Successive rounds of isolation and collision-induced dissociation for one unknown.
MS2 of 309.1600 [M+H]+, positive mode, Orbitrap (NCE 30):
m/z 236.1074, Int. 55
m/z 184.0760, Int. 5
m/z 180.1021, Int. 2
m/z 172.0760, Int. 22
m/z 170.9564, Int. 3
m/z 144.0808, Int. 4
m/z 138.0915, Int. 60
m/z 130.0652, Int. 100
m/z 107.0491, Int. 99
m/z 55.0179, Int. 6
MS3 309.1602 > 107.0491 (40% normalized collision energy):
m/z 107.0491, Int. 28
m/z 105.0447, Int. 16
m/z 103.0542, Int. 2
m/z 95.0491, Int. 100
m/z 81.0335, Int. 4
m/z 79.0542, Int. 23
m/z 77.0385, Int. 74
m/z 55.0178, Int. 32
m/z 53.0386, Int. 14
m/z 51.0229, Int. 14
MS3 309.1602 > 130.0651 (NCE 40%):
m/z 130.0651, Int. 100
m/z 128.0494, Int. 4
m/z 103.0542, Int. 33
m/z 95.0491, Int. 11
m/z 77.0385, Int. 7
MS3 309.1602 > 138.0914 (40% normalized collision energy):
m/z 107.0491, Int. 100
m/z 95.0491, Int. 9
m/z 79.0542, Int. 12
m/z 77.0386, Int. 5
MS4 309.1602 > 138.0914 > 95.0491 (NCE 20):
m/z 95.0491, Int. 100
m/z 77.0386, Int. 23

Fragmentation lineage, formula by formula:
C19H21N2O2+ -(C12H14N2O)-> C7H7O+
C19H21N2O2+ -(C10H13NO2)-> C9H8N+
C19H21N2O2+ -(C11H9NO)-> C8H12NO+ -(C2H5N)-> C6H7O+
{"formula": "C19H20N2O2", "smiles": "c1(CCC(=O)N(C)Cc2cccc(O)c2)c[nH]c2ccccc12"}
